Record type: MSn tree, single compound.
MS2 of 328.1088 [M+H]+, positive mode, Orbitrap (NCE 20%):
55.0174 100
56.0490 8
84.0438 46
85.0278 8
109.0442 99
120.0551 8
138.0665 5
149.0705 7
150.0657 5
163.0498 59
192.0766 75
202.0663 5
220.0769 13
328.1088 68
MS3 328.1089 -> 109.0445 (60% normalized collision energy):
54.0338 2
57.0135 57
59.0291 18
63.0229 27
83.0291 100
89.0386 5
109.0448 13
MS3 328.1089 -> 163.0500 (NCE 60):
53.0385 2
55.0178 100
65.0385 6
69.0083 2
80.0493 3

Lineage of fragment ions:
C17H15FN3O3+ -(C10H9N3O3)-> C7H6F+
C17H15FN3O3+ -(C9H8FNO)-> C8H7N2O2+
Question: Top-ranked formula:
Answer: C17H14FN3O3
Question: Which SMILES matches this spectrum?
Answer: c1cc(F)ccc1CC(=O)N1CC(c2nc(-c3ccco3)no2)C1
